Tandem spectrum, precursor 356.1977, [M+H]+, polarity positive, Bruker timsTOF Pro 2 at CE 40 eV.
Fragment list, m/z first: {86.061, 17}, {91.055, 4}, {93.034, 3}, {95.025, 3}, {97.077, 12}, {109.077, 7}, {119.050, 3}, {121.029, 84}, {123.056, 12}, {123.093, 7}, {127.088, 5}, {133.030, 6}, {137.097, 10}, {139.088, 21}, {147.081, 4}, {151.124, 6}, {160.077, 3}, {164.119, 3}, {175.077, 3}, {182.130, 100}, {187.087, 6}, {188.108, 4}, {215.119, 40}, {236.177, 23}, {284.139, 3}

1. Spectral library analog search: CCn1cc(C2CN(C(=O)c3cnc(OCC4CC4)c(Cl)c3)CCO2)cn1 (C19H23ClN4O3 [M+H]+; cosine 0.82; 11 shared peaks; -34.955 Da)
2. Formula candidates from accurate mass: C11H27FN7O3P (+2.0 ppm), C20H25N3O3 (+2.3 ppm), C10H26FN9O2S (-2.8 ppm); 43 CHNOPSFCl formulas within 10 ppm
3. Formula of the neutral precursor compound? C20H25N3O3
4. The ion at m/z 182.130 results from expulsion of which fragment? C11H10O2
5. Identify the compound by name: 4-[2-(cyclopropylmethoxy)benzoyl]-2-(1-ethyl-1H-pyrazol-4-yl)morpholine
6. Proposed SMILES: CCn1cc(C2CN(C(=O)c3ccccc3OCC3CC3)CCO2)cn1
